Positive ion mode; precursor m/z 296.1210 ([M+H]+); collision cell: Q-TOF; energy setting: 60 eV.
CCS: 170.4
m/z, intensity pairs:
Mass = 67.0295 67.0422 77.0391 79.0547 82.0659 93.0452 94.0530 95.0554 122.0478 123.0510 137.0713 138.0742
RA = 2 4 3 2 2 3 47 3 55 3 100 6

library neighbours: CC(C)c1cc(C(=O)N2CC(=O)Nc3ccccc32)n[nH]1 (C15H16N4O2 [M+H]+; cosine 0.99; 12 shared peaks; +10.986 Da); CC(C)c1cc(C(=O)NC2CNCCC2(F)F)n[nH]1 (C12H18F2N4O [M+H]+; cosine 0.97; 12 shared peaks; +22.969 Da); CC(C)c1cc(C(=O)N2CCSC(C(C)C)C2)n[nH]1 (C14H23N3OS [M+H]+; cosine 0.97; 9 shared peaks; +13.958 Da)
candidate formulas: C16H19ClFNO (-0.7 ppm), C6H17ClF3N7O (+0.7 ppm), C9H18F5N3S (-1.5 ppm), C14H15F2N3O2 (+1.7 ppm), C12H14F5N3 (+9.9 ppm); 28 CHNOPSFCl formulas within 10 ppm
formula: C14H15F2N3O2
precursor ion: C14H16F2N3O2+
fragments: 137.0713 C7H9N2O+, 122.0478 C6H6N2O+, 94.0530 C5H6N2+
smiles: COc1c(F)cc(NC(=O)c2cc(C(C)C)[nH]n2)cc1F
